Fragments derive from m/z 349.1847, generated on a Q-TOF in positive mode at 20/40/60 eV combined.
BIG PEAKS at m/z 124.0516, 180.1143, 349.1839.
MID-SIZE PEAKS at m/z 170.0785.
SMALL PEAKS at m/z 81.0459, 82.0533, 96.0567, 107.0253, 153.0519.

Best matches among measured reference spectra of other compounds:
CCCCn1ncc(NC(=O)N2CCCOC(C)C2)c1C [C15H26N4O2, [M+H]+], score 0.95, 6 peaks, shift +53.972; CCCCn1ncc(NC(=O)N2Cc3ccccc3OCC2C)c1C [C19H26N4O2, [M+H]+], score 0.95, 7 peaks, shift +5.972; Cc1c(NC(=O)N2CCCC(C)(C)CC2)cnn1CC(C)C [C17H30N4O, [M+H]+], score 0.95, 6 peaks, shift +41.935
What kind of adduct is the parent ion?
[M+H]+
Give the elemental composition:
C18H22F2N4O
Molecular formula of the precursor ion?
C18H23F2N4O+
Which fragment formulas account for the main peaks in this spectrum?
180.1143 C9H14N3O+, 170.0785 C9H10F2N+, 124.0516 C5H6N3O+
Write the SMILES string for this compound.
CCCCn1ncc(NC(=O)N2CCc3c(F)ccc(F)c3C2)c1C
Compound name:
N-(1-butyl-5-methyl-1H-pyrazol-4-yl)-5,8-difluoro-1,2,3,4-tetrahydroisoquinoline-2-carboxamide
